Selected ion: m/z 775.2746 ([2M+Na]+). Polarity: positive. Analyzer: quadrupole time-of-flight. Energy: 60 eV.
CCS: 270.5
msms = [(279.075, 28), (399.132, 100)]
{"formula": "C22H20N2O4", "fragments": "399.132 C22H20N2NaO4+, 279.075 C14H12N2NaO3+", "smiles": "O=C(NC1CCCc2occc21)c1occc1CN1C(=O)Cc2ccccc21"}
